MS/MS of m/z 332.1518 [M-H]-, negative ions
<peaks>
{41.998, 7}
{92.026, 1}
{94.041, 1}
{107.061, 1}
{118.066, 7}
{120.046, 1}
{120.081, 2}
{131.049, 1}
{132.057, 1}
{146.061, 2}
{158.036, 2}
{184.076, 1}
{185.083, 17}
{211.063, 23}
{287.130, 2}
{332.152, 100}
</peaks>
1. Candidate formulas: C19H19N5O (+0.3 ppm), C16H20FN5O2 (-3.1 ppm), C18H23NO5 (+4.4 ppm), C17H24N3O2P (-4.6 ppm); 18 CHNOPSFCl formulas within 5 ppm
2. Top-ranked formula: C19H19N5O
3. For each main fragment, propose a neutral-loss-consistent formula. 211.063 C11H7N4O-; 185.083 C10H9N4-; 118.066 C8H8N-; 41.998 CNO-
4. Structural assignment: C(Cc1cncc(C)c1)C(=O)Nc1ccc(Nc2ncccn2)cc1
5. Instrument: Orbitrap ID-X, MSn scans merged into one pseudo-MS2
6. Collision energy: merged NCE 20/40/45/60
